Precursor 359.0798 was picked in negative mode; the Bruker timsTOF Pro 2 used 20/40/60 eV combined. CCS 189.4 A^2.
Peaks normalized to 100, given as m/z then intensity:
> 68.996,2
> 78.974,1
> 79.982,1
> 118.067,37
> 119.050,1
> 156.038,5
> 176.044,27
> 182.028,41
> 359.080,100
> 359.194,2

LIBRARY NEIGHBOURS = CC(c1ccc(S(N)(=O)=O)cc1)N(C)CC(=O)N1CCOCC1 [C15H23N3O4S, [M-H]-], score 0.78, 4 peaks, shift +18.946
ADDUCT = [M-H]-
CANDIDATE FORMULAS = C14H15F3N4O2S (+0.8 ppm), C13H20ClF3N2O2S (-4.3 ppm), C13H17ClN4O6 (+9.5 ppm); 126 CHNOPSFCl formulas within 10 ppm
FORMULA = C14H15F3N4O2S
FRAGMENTS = 182.028 C8H8NO2S-; 176.044 C6H5F3N3-; 156.038 C6H4F2N3-
SMILES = CC(c1ccc(S(N)(=O)=O)cc1)N(C)c1nccc(C(F)(F)F)n1
